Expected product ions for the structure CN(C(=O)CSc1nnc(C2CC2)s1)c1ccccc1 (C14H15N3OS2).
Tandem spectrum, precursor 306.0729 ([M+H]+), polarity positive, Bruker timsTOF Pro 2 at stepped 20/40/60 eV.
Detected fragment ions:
306.074 3
199.000 100
146.060 15
127.033 3
123.056 17
120.081 5
118.065 4
95.061 10
91.054 6
69.034 4
